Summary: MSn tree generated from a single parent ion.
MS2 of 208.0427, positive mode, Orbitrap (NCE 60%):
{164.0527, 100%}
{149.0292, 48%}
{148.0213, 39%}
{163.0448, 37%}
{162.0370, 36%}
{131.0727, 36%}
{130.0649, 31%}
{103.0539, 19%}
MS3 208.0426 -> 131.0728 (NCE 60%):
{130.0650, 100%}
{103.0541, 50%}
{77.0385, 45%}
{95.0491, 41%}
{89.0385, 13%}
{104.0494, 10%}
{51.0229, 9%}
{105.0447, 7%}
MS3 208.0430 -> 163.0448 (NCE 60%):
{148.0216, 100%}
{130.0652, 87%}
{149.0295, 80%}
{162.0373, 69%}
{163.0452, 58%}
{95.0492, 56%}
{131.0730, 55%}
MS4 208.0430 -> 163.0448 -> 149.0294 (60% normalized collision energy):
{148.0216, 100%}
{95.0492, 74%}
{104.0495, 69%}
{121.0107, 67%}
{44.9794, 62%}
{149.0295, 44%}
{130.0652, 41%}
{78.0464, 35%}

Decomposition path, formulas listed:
C10H10NO2S+ -(CHO2)-> C9H9NS+ -(CH2)-> C8H7NS+
- Which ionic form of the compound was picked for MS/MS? [M+H]+
- From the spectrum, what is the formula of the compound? C10H9NO2S
- Can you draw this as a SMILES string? Cc1ccnc2sc(C(=O)O)c(C)c12
